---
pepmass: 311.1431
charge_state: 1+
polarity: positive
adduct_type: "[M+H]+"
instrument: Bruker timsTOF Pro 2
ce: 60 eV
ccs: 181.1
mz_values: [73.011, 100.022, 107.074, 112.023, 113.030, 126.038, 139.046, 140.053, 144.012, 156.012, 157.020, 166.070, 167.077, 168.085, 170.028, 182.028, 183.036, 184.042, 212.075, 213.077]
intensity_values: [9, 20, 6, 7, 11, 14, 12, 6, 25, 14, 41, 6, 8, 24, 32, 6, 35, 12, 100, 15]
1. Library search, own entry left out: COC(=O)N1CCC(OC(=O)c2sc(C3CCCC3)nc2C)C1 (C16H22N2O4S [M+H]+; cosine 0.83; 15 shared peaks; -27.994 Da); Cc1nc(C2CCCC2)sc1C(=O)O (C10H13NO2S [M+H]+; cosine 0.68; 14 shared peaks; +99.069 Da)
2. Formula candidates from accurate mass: C15H22N2O3S (+2.3 ppm), C16H15FN6 (+5.2 ppm), C15H22F4S (-6.5 ppm); 35 CHNOPSFCl formulas within 10 ppm
3. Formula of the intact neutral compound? C15H22N2O3S
4. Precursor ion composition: C15H23N2O3S+
5. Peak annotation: 212.075 C10H14NO2S+; 183.036 C8H9NO2S+; 170.028 C7H8NO2S+; 168.085 C9H14NS+; 157.020 C6H7NO2S+; 156.012 C6H6NO2S+; 144.012 C5H6NO2S+; 100.022 C4H6NS+
6. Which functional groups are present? ester, amide, thiazole
7. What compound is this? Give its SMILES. Cc1nc(C2CCCC2)sc1C(=O)OCC(=O)NC(C)C
8. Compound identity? [(propan-2-yl)carbamoyl]methyl 2-cyclopentyl-4-methyl-1,3-thiazole-5-carboxylate
